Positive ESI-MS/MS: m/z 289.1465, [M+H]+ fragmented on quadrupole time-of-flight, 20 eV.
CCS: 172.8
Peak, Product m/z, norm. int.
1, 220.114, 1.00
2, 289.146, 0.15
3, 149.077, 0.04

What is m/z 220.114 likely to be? C13H15FNO+. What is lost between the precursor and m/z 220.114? C2H3N3. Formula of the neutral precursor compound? C15H17FN4O. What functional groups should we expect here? amide, benzene ring, aryl fluoride. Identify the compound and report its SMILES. CC1c2cc(F)ccc2CCN1C(=O)CCn1cncn1.
